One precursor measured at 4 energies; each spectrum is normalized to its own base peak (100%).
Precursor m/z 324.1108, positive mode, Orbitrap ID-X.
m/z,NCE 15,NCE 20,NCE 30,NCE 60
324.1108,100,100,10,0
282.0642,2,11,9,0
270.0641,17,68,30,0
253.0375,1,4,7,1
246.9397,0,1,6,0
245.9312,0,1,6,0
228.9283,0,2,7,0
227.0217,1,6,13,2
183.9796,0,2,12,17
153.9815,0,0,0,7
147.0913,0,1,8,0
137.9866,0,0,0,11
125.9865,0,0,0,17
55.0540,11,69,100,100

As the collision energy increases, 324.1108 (C15H19ClN3O3+) gives way to 55.0540 (C4H7+) as the dominant ion.
adduct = [M+H]+
fragments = 282.0642 C12H13ClN3O3+; 270.0641 C11H13ClN3O3+; 227.0217 C9H8ClN2O3+; 183.9796 C7H3ClNO3+; 137.9866 C7H3ClO+; 55.0540 C4H7+
formula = C15H18ClN3O3
smiles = O=C(c1ccc([N+](=O)[O-])cc1Cl)N1CCN(CC2CC2)CC1
